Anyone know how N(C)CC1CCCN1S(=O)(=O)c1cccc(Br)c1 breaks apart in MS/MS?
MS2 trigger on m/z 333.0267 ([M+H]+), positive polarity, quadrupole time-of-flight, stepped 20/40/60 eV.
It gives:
Major (>30%) at m/z 154.949 301.985 333.027.
Moderate (5-30%) at m/z 98.097 182.956 218.911 247.938.
Minor (<5%) at m/z 70.066 75.023 76.031 82.066 84.081 96.081 172.960.
CCS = 168.1
